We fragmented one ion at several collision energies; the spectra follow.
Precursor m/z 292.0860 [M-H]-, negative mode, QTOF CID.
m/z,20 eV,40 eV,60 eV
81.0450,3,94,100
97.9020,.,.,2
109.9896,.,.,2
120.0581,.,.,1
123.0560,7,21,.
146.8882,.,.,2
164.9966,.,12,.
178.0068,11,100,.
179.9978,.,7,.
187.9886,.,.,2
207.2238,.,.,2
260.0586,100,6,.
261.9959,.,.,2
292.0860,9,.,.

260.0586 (C13H11ClN3O-) is most intense at low collision energy but is overtaken by 81.0450 (C4H5N2-) at high collision energy.
Main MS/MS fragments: 260.0586 C13H11ClN3O-, 178.0068 C9H5ClNO-, 123.0560 C6H7N2O-, 81.0450 C4H5N2-. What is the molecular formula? C14H16ClN3O2. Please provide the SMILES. n1(C)nccc1C(=O)NC(COC)c1ccc(Cl)cc1.
